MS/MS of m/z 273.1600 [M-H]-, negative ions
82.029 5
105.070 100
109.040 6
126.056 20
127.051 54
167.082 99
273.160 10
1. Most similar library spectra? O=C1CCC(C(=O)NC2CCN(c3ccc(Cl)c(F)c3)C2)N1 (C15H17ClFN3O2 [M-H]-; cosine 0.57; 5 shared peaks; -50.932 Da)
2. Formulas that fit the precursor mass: C11H23ClN6 (0.0 ppm), C9H19FN8O (+2.5 ppm), C16H22N2O2 (-3.1 ppm); 4 CHNOPSFCl formulas within 5 ppm
3. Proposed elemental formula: C16H22N2O2
4. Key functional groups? amide; lactam; benzene ring
5. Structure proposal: Cc1ccccc1CC(C)(C)NC(=O)C1CCC(=O)N1
6. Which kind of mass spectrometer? Orbitrap ID-X
7. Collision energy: 30% (normalized)
